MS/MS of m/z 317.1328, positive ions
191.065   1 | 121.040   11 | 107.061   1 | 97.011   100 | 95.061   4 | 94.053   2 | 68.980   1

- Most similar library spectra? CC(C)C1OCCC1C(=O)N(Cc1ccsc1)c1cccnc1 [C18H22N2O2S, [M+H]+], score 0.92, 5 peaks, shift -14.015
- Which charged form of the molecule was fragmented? [M+H]+
- What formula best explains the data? C17H20N2O2S
- Label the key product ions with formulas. 121.040 C6H5N2O+, 97.011 C5H5S+, 95.061 C5H7N2+
- Structure, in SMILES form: O=C(CC1CCCCO1)N(Cc1ccsc1)c1cccnc1
- Instrument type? Bruker timsTOF Pro 2
- Energy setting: 60 eV
- CCS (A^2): 179.0
